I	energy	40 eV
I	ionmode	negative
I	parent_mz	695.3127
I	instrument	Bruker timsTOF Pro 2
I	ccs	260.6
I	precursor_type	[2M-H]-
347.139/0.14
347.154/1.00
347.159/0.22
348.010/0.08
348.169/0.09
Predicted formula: C20H20N4O2.
